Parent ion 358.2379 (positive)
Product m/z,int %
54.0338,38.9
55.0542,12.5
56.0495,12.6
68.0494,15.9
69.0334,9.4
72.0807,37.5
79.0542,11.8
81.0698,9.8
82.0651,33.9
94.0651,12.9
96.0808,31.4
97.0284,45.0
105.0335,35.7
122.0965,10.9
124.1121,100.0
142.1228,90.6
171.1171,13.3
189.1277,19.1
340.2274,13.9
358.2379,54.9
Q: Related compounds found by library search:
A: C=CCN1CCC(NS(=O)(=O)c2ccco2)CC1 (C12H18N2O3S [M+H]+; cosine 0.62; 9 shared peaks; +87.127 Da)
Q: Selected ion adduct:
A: [M+H]+
Q: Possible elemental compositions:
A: C14H33ClFN5O2 (-0.2 ppm), C22H31NO3 (+0.6 ppm), C17H32ClN5O (+3.0 ppm), C15H28FN7O2 (+5.0 ppm); 13 CHNOPSFCl formulas within 5 ppm
Q: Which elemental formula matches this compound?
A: C22H31NO3
Q: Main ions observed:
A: 142.1228 C8H16NO+; 124.1121 C8H14N+; 97.0284 C5H5O2+
Q: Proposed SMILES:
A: CCN(CC)CC#CCOC(=O)C(O)(c1ccccc1)C1CCCCC1
Q: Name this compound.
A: oxybutynin
Q: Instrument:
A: Orbitrap ID-X
Q: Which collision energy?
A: 30% (normalized)
